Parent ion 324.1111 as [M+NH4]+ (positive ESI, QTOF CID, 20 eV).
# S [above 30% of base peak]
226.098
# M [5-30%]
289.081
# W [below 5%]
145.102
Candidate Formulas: C8H21Cl2N4O2P (-2.1 ppm), C13H14N4O3S (-4.5 ppm), C13H14ClF3N2O (+8.5 ppm), C10H21ClFO5P (-8.6 ppm), C10H21ClF2N2S2 (-9.8 ppm); 68 CHNOPSFCl formulas within 10 ppm
Formula: C13H14N4O3S
Smiles: O=S(N)(=O)Cc1ccc(NC(=O)c2cnc(C)cn2)cc1
